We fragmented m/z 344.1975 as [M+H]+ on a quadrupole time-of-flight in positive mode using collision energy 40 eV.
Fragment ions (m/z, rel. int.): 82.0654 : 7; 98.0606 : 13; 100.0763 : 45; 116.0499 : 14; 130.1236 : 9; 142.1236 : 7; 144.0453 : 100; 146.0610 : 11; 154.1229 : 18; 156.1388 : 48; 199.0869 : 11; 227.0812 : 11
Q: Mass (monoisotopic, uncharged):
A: 343.1896
Q: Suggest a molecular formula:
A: C19H25N3O3
Q: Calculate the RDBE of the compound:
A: 9
Q: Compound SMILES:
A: CC(C)CN1CCOC(CNC(=O)c2cc(-c3ccccc3)no2)C1
